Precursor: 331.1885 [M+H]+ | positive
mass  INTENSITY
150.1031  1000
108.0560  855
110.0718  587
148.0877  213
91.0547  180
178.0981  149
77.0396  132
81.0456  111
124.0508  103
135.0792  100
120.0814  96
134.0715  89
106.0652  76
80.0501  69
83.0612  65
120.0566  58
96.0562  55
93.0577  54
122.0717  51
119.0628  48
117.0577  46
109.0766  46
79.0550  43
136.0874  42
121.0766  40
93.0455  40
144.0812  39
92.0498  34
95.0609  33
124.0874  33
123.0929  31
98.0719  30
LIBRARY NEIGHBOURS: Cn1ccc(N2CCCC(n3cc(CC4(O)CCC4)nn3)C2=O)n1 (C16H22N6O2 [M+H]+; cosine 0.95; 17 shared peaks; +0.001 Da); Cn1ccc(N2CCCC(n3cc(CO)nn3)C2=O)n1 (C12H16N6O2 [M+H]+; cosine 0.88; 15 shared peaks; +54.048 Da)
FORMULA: C16H22N6O2
SMILES: Cn1ccc(N2CCCC(n3cc(CC(O)C4CC4)nn3)C2=O)n1
INSTRUMENT: Bruker timsTOF Pro 2
COLLISION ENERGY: 60 eV
CCS: 185.0
